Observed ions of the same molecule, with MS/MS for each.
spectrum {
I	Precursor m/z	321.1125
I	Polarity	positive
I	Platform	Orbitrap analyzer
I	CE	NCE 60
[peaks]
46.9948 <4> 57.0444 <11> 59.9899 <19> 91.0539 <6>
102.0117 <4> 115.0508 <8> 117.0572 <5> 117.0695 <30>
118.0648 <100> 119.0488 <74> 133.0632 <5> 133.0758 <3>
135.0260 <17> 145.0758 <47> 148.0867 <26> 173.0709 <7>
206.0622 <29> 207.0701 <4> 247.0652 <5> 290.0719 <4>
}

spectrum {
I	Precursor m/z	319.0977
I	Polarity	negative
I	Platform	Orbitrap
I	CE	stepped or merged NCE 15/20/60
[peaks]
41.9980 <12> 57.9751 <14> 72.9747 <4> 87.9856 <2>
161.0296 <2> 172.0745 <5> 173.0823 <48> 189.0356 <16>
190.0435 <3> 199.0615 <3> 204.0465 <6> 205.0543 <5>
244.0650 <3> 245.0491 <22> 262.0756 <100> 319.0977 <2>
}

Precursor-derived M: 320.1052 from 321.1125 as [M+H]+, 320.1050 from 319.0977 as [M-H]-.
- Give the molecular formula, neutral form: C13H16N6O2S
- Formula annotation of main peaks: from the [M-H]- precursor, 262.0756 C11H12N5OS-, 245.0491 C11H9N4OS-, 189.0356 C9H7N3S-, 57.9751 CNS-, 41.9980 CNO-
- Annotation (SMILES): CNC(=O)NC(=O)CSc1nnc(-c2ccc(C)cc2)n1N
- Putative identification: 2-[[4-amino-5-(4-methylphenyl)-1,2,4-triazol-3-yl]sulfanyl]-N-(methylcarbamoyl)acetamide
